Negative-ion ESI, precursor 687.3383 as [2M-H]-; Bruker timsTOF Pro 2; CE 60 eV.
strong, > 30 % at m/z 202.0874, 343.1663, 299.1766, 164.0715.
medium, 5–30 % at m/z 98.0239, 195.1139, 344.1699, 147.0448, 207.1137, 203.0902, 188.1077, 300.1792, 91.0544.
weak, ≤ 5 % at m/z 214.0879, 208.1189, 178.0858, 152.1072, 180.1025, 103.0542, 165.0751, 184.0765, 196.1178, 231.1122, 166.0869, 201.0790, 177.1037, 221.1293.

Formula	C19H24N2O4
Fragments	343.1663 C19H23N2O4-; 299.1766 C18H23N2O2-; 202.0874 C12H12NO2-; 164.0715 C9H10NO2-; 98.0239 C4H4NO2-
Smiles	O=C(NC(Cc1ccccc1)C(=O)O)C1CC(=O)N(C2CCCC2)C1
